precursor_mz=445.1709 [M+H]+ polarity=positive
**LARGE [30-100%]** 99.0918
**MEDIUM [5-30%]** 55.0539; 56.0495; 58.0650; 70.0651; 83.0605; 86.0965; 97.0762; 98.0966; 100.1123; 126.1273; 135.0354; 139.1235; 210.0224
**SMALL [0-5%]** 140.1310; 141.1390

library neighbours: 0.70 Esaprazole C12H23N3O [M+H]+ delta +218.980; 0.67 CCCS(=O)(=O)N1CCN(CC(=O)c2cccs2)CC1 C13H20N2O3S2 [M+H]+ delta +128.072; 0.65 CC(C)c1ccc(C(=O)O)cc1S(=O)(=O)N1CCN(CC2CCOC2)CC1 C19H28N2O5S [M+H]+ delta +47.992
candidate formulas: C16H30ClF5N2O2S (-0.1 ppm), C22H25FN4O3S (+1.1 ppm), C19H26F2N4O4S (-1.5 ppm), C10H25F5N10S2 (+2.5 ppm); 117 CHNOPSFCl formulas within 5 ppm
formula: C22H25FN4O3S
fragments: 135.0354 C7H4FN2+, 100.1123 C6H14N+, 99.0918 C5H11N2+, 97.0762 C5H9N2+, 86.0965 C5H12N+
smiles: CCCCN1CCN(S(=O)(=O)c2ccccc2-c2nc(-c3ccc(F)cc3)no2)CC1
name: 1-BUTYL-4-{2-[3-(4-FLUOROPHENYL)-1,2,4-OXADIAZOL-5-YL]BENZENESULFONYL}PIPERAZINE
instrument: Orbitrap ID-X
collision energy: NCE 60
